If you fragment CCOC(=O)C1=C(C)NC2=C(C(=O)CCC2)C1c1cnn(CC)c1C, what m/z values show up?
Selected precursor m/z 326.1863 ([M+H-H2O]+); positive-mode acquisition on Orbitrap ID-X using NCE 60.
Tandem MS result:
# M/Z | intensity | annotation
216.1017 | 100 | C13H14NO2+
188.0703 | 6 | C11H10NO2+
160.0755 | 3 | C10H10NO+
111.0913 | 7 | C6H11N2+
83.0597 | 3 | C4H7N2+
